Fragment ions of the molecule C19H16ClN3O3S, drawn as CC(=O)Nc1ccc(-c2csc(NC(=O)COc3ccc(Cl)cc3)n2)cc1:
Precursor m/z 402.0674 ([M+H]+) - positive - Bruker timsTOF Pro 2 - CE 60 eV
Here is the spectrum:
246.0697 | 7 <C12H12N3OS+>; 234.0690 | 5 <C11H12N3OS+>; 218.0387 | 5 <C10H8N3OS+>; 204.0598 | 26 <C10H10N3S+>;
191.0520 | 100; 190.0501 | 6; 177.0488 | 7 <C9H9N2S+>; 162.0380 | 8 <C9H8NS+>;
151.0326 | 6; 150.0378 | 26; 149.0302 | 37; 148.0218 | 5;
119.0606 | 9; 118.0651 | 15 <C8H8N+>; 117.0577 | 12 <C8H7N+>; 111.0001 | 19 <C6H4Cl+>;
106.0652 | 10 <C7H8N+>; 77.0386 | 8 <C6H5+>
Collision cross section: 205.4
